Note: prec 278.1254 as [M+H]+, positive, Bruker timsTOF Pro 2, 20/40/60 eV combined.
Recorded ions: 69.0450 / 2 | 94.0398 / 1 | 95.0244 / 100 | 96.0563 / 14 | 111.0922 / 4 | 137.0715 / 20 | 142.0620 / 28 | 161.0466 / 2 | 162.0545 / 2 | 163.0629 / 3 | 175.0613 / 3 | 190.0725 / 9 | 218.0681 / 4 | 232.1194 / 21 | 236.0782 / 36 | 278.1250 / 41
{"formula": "C12H15N5O3", "fragments": "236.0782 C9H10N5O3+, 232.1194 C11H14N5O+, 218.0681 C9H8N5O2+, 190.0725 C8H8N5O+, 142.0620 C5H8N3O2+, 137.0715 C7H9N2O+, 96.0563 C4H6N3+, 95.0244 C4H3N2O+", "groups": "carboxylic acid; amide; pyrazole", "smiles": "CCCn1nccc1C(=O)Nc1cnn(CC(=O)O)c1"}
